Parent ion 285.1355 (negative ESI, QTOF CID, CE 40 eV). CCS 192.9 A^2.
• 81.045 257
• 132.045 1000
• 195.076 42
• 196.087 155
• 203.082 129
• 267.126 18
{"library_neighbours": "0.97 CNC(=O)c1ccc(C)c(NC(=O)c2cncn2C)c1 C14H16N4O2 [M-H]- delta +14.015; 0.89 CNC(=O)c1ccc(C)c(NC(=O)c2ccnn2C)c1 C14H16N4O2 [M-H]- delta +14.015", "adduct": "[M-H]-", "formula": "C15H18N4O2", "fragments": "203.082 C11H11N2O2-; 196.087 C12H10N3-; 132.045 C8H6NO-; 81.045 C4H5N2-", "smiles": "CCNC(=O)c1ccc(C)c(NC(=O)c2cncn2C)c1"}
